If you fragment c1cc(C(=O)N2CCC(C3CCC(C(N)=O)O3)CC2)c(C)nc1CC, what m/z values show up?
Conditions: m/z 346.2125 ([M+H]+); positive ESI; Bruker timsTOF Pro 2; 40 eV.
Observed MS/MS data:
93.070:5[C7H9+] 120.081:29[C8H10N+] 148.076:100[C9H10NO+] 150.092:13[C9H12NO+] 199.144:3[C10H19N2O2+] 346.212:5[C19H28N3O3+]
CCS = 183.2
